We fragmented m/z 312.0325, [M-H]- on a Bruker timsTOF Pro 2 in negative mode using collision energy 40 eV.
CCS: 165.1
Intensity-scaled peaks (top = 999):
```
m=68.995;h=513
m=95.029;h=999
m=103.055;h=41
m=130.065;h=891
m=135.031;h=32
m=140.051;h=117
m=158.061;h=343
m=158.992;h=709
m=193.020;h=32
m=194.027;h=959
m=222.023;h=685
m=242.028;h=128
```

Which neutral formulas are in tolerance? C11H11F4NO3S (+0.6 ppm), C11H18Cl2NO3P (-1.1 ppm), C17H9F2NOS (+7.9 ppm); 66 CHNOPSFCl formulas within 10 ppm
Molecular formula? C11H11F4NO3S
Structure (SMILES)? O=S(=O)(NC1(C(F)(F)F)CCOC1)c1ccccc1F
